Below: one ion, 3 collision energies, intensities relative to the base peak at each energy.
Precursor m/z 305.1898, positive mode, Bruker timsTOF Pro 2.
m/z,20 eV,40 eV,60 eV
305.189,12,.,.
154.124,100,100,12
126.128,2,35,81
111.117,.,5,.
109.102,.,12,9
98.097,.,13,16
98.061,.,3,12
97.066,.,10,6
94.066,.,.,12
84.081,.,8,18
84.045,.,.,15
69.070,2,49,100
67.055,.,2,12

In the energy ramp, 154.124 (C9H16NO+) starts as the base peak and 69.070 (C5H9+) ends as it.
Q: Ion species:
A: [M+H]+
Q: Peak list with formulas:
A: 154.124 C9H16NO+; 126.128 C8H16N+; 109.102 C8H13+; 98.097 C6H12N+; 98.061 C5H8NO+; 97.066 C6H9O+; 94.066 C6H8N+; 84.081 C5H10N+
Q: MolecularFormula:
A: C14H28N2O3S
Q: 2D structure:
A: CCS(=O)(=O)CC(C)NC(=O)N1CC(C)CCCC1C
